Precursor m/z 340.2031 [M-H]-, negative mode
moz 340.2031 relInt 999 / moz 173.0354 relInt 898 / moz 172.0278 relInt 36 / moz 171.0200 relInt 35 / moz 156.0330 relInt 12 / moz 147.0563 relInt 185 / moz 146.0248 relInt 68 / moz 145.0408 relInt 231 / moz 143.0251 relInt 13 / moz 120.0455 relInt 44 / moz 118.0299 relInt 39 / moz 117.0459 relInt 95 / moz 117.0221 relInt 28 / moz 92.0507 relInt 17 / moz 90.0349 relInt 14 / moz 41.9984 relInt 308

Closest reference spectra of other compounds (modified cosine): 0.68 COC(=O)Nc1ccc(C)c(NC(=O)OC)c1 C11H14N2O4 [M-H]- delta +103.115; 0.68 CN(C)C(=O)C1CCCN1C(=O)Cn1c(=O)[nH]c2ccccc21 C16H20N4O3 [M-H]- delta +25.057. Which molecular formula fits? C20H27N3O2. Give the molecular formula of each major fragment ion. 173.0354 C9H5N2O2-, 147.0563 C8H7N2O-, 146.0248 C8H4NO2-, 145.0408 C8H5N2O-, 120.0455 C7H6NO-, 118.0299 C7H4NO-, 117.0459 C7H5N2-, 41.9984 CNO-. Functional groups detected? lactam; urea; benzene ring. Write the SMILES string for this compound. O=C1NCc2c(NC(=O)N3CCCC4(CCCCC4)CC3)cccc21. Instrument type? Orbitrap ID-X, MSn scans merged into one pseudo-MS2. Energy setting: NCE 20/40/60 merged.
